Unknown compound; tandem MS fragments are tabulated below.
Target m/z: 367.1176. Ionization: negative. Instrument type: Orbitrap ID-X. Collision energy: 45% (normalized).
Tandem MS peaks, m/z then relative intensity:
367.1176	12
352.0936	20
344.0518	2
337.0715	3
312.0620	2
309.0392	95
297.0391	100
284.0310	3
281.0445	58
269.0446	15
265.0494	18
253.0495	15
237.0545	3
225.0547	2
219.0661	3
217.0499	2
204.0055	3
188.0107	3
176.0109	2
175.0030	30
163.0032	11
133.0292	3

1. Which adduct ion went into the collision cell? [M-H]-
2. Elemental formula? C21H20O6
3. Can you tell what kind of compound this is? Phenylpropanoids and polyketides > Flavonoids > Flavones
4. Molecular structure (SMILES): COc1ccc(-c2oc3c(CC=C(C)C)c(O)cc(O)c3c(=O)c2O)cc1
5. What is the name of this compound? Icaritin
